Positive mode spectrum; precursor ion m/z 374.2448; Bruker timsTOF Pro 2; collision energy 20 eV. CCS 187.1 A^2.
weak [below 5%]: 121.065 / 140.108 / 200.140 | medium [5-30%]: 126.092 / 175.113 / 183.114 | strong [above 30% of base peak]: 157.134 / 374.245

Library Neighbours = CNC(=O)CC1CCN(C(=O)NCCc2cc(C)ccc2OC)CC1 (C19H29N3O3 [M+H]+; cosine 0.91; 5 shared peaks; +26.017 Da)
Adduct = [M+H]+
Formula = C21H31N3O3
Fragments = 200.140 C9H18N3O2+, 183.114 C9H15N2O2+, 175.113 C12H15O+, 157.134 C8H17N2O+, 126.092 C7H12NO+, 121.065 C8H9O+
Smiles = C(=O)(CC1CCN(C(=O)NCC2(c3ccccc3OC)CCC2)CC1)NC
